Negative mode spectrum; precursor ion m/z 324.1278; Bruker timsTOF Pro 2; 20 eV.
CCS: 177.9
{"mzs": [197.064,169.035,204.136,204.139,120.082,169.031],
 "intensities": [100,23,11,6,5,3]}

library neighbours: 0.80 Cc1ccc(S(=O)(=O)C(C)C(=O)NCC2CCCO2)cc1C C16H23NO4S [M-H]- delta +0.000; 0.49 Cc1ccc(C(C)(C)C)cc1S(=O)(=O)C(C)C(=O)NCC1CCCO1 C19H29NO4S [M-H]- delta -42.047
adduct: [M-H]-
candidate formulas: C16H23NO4S (+0.9 ppm), C11H21ClF5N3 (+2.0 ppm), C18H25Cl2N (-4.1 ppm); 37 CHNOPSFCl formulas within 10 ppm
formula: C16H23NO4S
precursor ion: C16H22NO4S-
fragments: 197.064 C10H13O2S-, 169.035 C8H9O2S-, 120.082 C8H10N-
smiles: Cc1ccc(S(=O)(=O)C(C)C(=O)NCC2CCCO2)c(C)c1
name: 2-(2,4-dimethylbenzenesulfonyl)-N-[(oxolan-2-yl)methyl]propanamide
